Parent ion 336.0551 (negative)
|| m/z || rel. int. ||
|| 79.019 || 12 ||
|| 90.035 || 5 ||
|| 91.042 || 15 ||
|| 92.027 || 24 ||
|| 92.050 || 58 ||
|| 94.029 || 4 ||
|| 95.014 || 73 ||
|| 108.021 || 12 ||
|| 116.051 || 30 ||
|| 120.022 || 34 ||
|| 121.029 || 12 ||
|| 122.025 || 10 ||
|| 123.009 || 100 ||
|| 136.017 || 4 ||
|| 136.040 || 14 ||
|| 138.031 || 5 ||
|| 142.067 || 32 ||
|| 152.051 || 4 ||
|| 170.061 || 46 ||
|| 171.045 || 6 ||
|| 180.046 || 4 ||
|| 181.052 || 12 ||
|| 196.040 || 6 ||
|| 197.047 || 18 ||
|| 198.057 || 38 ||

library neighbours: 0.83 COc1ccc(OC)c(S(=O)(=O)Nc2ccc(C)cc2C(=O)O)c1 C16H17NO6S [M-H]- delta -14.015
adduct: [M-H]-
formula: C15H15NO6S
precursor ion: C15H14NO6S-
fragments: 136.040 C7H6NO2-, 121.029 C7H5O2-, 120.022 C7H4O2-, 92.050 C6H6N-, 92.027 C6H4O-, 90.035 C6H4N-
rdbe: 9
class: Benzene and substituted derivatives
groups: carboxylic acid, methoxy, aniline nitrogen, sulfonamide, benzene ring
smiles: COc1ccc(OC)c(S(=O)(=O)Nc2cccc(C(=O)O)c2)c1
name: 3-(2,5-dimethoxybenzenesulfonamido)benzoic acid
instrument: Bruker timsTOF Pro 2
collision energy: 60 eV
ccs: 172.6
